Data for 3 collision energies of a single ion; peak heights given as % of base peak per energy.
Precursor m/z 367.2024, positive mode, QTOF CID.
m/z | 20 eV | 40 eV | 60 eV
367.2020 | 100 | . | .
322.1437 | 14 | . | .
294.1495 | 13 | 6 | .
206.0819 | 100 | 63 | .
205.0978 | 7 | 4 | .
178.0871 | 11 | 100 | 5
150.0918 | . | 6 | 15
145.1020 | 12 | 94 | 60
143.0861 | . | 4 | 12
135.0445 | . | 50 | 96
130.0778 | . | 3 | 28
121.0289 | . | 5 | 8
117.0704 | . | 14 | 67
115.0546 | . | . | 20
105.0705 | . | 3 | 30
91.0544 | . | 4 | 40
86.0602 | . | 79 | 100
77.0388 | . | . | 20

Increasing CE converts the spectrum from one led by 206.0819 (C11H12NO3+) to one led by 86.0602 (C4H8NO+).
Q: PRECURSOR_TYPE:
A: [M+H]+
Q: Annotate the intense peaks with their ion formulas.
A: 322.1437 C20H20NO3+, 294.1495 C19H20NO2+, 206.0819 C11H12NO3+, 178.0871 C10H12NO2+, 150.0918 C9H12NO+, 145.1020 C11H13+, 143.0861 C11H11+, 135.0445 C8H7O2+
Q: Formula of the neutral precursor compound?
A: C22H26N2O3
Q: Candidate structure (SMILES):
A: CN(C)C(=O)COc1ccccc1C(=O)NCC1CCCc2ccccc21
